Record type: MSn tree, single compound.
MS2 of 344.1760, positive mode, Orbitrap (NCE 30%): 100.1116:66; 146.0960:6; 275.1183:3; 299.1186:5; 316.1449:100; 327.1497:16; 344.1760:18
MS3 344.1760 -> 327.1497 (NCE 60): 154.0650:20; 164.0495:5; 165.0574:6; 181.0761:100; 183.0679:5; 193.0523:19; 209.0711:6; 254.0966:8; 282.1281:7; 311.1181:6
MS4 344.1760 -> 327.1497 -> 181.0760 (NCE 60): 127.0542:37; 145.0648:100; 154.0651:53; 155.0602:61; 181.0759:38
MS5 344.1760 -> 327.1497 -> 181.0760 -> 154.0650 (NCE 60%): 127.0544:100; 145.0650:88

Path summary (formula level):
C22H22N3O+ -(H3N)-> C22H19N2O+ -(C10H10O)-> C12H9N2+ -(CHN)-> C11H8N+
Precursor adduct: [M+H]+
Identify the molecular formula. C22H21N3O
Into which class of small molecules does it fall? Phenylpyridines
Proposed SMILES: NC(=O)c1cnc(-c2ccc(C3(N)CCC3)cc2)c(-c2ccccc2)c1
What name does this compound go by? AZD-26
